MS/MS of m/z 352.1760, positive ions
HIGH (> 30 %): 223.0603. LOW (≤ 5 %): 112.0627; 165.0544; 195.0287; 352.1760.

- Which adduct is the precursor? [M+H]+
- Possible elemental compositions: C16H25ClF3N3 (-0.5 ppm), C18H25NO6 (+1.5 ppm), C15H26FNO7 (-1.7 ppm), C17H20F3N5 (+4.7 ppm); 20 CHNOPSFCl formulas within 5 ppm
- Elemental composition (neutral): C18H25NO6
- Note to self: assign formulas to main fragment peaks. 223.0603 C11H11O5+
- Ring/double-bond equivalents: 7
- Which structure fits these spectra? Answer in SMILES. CCOc1cc(C(=O)N(C)CC2CCCCO2)ccc1OCC(=O)O
- MS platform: Orbitrap ID-X
- Which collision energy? 30% (normalized)
